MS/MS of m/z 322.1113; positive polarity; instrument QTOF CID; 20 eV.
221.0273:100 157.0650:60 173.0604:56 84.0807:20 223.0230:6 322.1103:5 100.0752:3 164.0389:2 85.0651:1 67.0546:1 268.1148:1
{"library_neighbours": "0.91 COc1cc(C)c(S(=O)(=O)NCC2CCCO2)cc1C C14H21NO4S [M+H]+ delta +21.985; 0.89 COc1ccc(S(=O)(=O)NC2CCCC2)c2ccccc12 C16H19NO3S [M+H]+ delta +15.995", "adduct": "[M+H]+", "formula": "C16H19NO4S", "fragments": "221.0273 C11H9O3S+, 157.0650 C11H9O+, 84.0807 C5H10N+", "smiles": "c1cccc2c(OC)ccc(S(=O)(=O)NCC3CCCO3)c12"}
